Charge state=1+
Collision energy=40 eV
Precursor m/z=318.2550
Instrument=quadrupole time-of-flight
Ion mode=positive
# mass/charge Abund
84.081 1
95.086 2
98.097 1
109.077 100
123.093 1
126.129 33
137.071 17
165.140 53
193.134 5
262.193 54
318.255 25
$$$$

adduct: [M+H]+
formula: C19H31N3O
groups: amide; piperidine; pyrazole
smiles: Cc1nn(CC(C)C)c(C)c1CC(=O)N1CCCC(C2CC2)C1
name: 1-(3-cyclopropylpiperidin-1-yl)-2-[3,5-dimethyl-1-(2-methylpropyl)-1H-pyrazol-4-yl]ethan-1-one
